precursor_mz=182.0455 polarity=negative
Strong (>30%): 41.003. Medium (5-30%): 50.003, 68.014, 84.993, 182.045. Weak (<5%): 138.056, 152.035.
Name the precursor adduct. [M-H]-. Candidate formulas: C6H11F2NOS (-0.9 ppm), C8H9NO4 (-2.1 ppm). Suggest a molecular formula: C8H9NO4. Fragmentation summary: 68.014 C3H2NO-; 50.003 C3N-; 41.003 C2HO-. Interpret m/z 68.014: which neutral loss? C5H6O3. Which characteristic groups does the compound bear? carboxylic acid. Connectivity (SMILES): CC1(c2nocc2C(=O)O)COC1. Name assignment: 3-(3-methyloxetan-3-yl)-1,2-oxazole-4-carboxylic acid. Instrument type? Orbitrap ID-X. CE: merged NCE 15/20/60.
